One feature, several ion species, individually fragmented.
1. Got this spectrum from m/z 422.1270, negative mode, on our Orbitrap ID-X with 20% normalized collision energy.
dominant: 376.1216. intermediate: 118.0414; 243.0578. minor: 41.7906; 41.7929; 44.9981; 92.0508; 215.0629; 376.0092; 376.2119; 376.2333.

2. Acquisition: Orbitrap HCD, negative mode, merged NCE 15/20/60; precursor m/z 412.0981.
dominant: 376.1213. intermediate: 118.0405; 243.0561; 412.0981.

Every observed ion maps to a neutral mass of 377.1288 from 422.1270 as [M+HCOO]-, 377.1287 from 412.0981 as [M+Cl]-.
FORMULA: C20H16FN5O2
FRAGMENTS: from the [M+Cl]- precursor, 376.1213 C20H15FN5O2-, 118.0405 C6H4N3-
SMILES: c1(Oc2cccnc2)ccc(CNC(=O)Cn2nnc3ccccc32)cc1F
NAME: 2-(1H-1,2,3-benzotriazol-1-yl)-N-{[3-fluoro-4-(pyridin-3-yloxy)phenyl]methyl}acetamide
